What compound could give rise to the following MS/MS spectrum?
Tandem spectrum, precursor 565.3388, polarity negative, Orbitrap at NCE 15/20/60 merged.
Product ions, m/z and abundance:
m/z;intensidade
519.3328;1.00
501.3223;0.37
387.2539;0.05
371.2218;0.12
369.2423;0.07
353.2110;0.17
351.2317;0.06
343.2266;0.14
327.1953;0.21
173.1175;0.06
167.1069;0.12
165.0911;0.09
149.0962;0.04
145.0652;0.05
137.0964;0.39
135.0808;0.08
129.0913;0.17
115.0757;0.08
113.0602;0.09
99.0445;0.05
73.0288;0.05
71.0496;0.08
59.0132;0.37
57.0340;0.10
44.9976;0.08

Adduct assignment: [M+HCOO]-. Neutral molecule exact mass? 520.3400. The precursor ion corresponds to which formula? C31H49O9-. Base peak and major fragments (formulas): 371.2218 C23H31O4-; 353.2110 C23H29O3-; 343.2266 C22H31O3-; 327.1953 C21H27O3-; 167.1069 C10H15O2-; 137.0964 C9H13O-; 129.0913 C7H13O2-; 59.0132 C2H3O2-. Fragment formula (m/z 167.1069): C10H15O2-. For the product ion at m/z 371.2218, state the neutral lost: C8H18O5. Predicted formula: C30H48O7. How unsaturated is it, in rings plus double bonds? 7. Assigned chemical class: Lipids and lipid-like molecules > Steroids and steroid derivatives. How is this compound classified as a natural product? Terpenoids; Triterpenoids; Cucurbitane triterpenoids. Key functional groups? ketone, alcohol, steroid-type tetracycle. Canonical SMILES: CC(C)(O)CCC(=O)C(C)(O)C1C(O)CC2(C)C3CC=C4C(CC(O)C(O)C4(C)C)C3(C)C(=O)CC12C. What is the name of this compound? Cucurbitacin IIb.
